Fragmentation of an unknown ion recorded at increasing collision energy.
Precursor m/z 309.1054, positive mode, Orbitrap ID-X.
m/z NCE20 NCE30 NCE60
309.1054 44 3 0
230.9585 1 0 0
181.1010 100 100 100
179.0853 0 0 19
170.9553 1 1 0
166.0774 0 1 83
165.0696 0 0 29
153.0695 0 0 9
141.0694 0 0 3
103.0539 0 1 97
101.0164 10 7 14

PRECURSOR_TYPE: [M+H]+
Which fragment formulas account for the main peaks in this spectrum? 181.1010 C14H13+; 179.0853 C14H11+; 166.0774 C13H10+; 165.0696 C13H9+; 103.0539 C8H7+; 101.0164 C3H5N2S+
State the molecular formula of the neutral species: C18H16N2OS
Enter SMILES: c1cccc(C(C)(C(=O)Nc2nccs2)c2ccccc2)c1
